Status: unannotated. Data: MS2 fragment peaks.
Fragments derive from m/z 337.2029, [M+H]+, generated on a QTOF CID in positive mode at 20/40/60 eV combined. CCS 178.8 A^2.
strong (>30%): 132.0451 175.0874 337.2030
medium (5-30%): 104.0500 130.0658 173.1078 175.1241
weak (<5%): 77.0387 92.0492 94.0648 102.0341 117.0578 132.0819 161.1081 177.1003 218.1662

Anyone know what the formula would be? C20H24N4O. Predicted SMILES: CN(Cc1nc2ccccc2o1)CC1CCN(C)C1c1cccnc1.
